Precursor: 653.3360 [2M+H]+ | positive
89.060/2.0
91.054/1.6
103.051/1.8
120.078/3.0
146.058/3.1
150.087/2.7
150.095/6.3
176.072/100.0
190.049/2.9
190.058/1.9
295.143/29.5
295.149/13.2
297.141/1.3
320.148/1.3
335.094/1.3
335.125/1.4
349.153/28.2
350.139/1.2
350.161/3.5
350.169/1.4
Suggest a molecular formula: C19H22N2O3
Which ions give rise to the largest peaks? 295.143 C18H19N2O2+; 176.072 C10H10NO2+; 146.058 C9H8NO+
Resolved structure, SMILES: CCC(=O)Nc1cccc(C(=O)Nc2cccc(C(C)OC)c2)c1
Instrument: Bruker timsTOF Pro 2
Energy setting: 60 eV
Collision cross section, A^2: 249.9
